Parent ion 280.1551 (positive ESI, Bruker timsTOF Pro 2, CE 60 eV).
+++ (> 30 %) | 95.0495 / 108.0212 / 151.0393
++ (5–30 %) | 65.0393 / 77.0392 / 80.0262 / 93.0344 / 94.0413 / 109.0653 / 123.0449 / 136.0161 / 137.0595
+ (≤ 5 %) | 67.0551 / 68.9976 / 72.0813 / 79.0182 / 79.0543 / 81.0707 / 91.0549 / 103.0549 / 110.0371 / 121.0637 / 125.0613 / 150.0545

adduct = [M+H]+
formula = C15H21NO4
smiles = COc1ccc(C(=O)N2CC(C)(C)OCC2C)c(O)c1
